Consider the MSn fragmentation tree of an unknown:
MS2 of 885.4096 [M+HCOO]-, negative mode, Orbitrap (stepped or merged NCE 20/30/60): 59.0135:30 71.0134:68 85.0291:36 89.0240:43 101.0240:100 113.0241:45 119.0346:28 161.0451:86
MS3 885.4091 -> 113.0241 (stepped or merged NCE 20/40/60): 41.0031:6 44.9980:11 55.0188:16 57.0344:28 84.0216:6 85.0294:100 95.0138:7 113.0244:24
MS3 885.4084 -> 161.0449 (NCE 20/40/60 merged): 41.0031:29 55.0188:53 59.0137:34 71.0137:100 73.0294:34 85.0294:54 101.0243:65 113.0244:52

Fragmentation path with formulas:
C43H65O19- -(C38H60O16)-> C5H5O3-
C43H65O19- -(C37H56O14)-> C6H9O5-
{"formula": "C42H64O17", "np_class": "Terpenoids / Steroids", "smiles": "COC1CC(OC2CCC3(C)C(CCC45CCC(C6=CC(=O)OC6)C(C)(CCC43)C5=O)C2)OC(C)C1OC1OC(COC2OC(CO)C(O)C(O)C2O)C(O)C(O)C1O", "main_family": "Apocynaceae"}
